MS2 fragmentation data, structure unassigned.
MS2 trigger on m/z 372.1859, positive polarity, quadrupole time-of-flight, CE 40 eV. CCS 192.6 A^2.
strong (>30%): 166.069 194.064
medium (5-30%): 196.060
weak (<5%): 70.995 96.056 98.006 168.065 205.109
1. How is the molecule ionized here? [M+H]+
2. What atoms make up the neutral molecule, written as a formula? C19H25N5OS
3. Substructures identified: amide, piperidine, thiazole
4. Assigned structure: Cc1nc(C2CCCC2)sc1C(=O)N1CCC(Nc2cccnn2)CC1
